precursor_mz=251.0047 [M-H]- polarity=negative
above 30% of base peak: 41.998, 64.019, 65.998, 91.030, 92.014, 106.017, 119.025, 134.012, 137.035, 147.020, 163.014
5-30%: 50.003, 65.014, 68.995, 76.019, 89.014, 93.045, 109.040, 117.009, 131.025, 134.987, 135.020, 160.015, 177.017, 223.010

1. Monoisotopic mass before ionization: 252.0131
2. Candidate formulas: C10H11Cl2FO2 (-0.1 ppm), C9H2F6N2 (-1.0 ppm), C8H7ClF2N2O3 (+2.6 ppm), C13H10Cl2O (+4.4 ppm), C8H4N4O6 (-4.4 ppm); 17 CHNOPSFCl formulas within 5 ppm
3. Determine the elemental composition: C8H4N4O6
4. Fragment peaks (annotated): 160.015 C7H2N3O2-, 131.025 C7H3N2O-, 41.998 CNO-
5. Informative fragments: 41.998 = cyanate
6. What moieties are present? nitro, benzene ring
7. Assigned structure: O=c1[nH]c2cc([N+](=O)[O-])c([N+](=O)[O-])cc2[nH]c1=O
8. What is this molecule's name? dnqx
9. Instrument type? Orbitrap ID-X
10. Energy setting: NCE 60%
